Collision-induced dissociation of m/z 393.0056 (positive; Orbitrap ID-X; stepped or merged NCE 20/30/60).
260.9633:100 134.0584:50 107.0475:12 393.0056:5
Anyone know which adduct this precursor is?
[M+H]+
Write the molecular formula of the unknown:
C11H13IN4O4
Equivalents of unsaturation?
7
Class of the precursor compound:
Nucleosides, nucleotides, and analogues > Pyrrolopyrimidine nucleosides and nucleotides
Best-matching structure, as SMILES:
c12ncnc(N)c1c(I)cn2C1OC(CO)C(O)C1O
Name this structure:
5-Iodotubercidin
